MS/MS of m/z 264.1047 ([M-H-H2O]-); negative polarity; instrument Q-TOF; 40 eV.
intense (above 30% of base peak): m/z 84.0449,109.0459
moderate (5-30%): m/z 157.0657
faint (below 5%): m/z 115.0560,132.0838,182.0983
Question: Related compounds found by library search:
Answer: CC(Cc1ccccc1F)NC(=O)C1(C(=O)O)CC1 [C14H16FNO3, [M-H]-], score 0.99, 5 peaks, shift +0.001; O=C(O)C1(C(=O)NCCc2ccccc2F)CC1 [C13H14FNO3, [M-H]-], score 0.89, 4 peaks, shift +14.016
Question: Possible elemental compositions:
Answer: C8H22N5O2PS (-2.3 ppm), C9H22ClN5OS (-2.9 ppm), C14H21NO3S (-5.9 ppm); 24 CHNOPSFCl formulas within 10 ppm
Question: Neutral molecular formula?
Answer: C14H21NO3S
Question: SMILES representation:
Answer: C(N(C)S(=O)(=O)Cc1ccccc1)C1(O)CCCC1
